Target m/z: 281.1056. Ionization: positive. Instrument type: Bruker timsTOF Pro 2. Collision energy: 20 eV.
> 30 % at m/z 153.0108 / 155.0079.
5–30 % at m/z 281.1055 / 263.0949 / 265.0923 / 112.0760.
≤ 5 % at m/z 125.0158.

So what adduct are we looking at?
[M+H]+
Identify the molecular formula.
C14H17ClN2O2
Assign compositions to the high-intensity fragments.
263.0949 C14H16ClN2O+; 153.0108 C8H6ClO+; 112.0760 C6H10NO+
Which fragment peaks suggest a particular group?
125.0158 = chlorobenzyl
Q: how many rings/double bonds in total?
7
Key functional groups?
amide; lactam; benzene ring; aryl chloride
Structure, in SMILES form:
Cc1c(Cl)cccc1C(=O)NCC1CCCC(=O)N1
